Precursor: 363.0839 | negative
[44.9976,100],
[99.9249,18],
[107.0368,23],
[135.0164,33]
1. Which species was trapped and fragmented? [M+Cl]-
2. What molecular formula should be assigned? C14H15F3N4O2
3. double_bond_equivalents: 8
4. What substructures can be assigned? methoxy, urea, benzene ring, pyrazole, trifluoromethyl
5. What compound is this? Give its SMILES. COc1cccc(NC(=O)NCCn2ccc(C(F)(F)F)n2)c1
6. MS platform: Orbitrap ID-X
7. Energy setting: 60% (normalized)
